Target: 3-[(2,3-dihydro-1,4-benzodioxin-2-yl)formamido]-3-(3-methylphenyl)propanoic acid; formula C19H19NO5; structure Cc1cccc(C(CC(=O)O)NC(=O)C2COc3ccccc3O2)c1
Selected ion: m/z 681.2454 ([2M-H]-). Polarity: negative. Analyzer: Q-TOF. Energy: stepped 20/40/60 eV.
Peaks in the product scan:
(340.118,999) <C19H18NO5->|(178.087,320) <C10H12NO2->|(109.030,91) <C6H5O2->|(108.043,54)|(117.069,47) <C9H9->
CCS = 260.6
